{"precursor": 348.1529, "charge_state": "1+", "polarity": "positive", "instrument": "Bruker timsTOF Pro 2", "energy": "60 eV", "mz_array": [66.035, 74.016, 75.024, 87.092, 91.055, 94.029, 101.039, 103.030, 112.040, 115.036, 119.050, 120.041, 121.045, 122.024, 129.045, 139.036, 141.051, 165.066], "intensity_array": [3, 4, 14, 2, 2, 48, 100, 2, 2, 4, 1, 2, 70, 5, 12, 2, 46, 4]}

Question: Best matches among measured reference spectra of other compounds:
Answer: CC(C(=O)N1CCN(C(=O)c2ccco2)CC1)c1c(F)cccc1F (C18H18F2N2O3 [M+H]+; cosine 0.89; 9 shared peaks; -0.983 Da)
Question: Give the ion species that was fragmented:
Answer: [M+H]+
Question: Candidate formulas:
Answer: C18H19F2N3O2 (+3.1 ppm), C8H17F4N9O2 (+4.3 ppm), C10H23F2N5O4S (+5.0 ppm); 62 CHNOPSFCl formulas within 10 ppm
Question: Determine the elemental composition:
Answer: C18H19F2N3O2
Question: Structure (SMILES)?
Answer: CC(c1ccc(F)cc1F)N1CCN(C(=O)c2cccc(=O)[nH]2)CC1
